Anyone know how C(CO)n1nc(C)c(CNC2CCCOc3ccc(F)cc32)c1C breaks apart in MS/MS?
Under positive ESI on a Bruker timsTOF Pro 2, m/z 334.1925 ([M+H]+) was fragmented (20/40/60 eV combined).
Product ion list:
68.049 (3)(C4H6N+) 82.065 (5)(C5H8N+) 94.066 (3) 108.068 (5)(C6H8N2+) 109.044 (7)(C7H6F+) 109.076 (40)(C6H9N2+) 135.092 (3)(C8H11N2+) 141.103 (6)(C7H13N2O+) 153.103 (89)(C8H13N2O+) 165.071 (9)(C10H10FO+) 334.193 (100)(C18H25FN3O2+)
Ion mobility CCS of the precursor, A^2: 173.2
